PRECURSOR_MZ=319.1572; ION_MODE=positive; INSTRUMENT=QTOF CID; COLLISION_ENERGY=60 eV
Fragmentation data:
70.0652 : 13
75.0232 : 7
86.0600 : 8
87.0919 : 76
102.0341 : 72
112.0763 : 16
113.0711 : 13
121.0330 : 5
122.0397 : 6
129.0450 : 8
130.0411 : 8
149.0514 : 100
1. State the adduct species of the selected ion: [M+H]+
2. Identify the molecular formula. C16H19FN4O2
3. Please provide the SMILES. CC(=O)N1CCN(C(=O)CCNc2ccc(C#N)cc2F)CC1
